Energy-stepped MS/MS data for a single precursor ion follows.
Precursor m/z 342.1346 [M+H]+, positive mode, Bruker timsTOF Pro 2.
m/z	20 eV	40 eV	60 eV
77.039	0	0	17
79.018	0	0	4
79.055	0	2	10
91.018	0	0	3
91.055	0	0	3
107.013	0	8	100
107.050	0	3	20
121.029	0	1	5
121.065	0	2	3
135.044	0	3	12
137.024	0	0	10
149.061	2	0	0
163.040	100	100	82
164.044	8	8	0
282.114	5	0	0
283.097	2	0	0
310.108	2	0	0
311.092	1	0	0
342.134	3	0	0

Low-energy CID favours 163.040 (C9H7O3+), whereas high-energy CID favours 107.013 (C6H3O2+).
What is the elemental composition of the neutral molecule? C19H19NO5
In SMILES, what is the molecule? COC(=O)C(c1ccccc1)N(C)C(=O)c1cccc2c1OCCO2
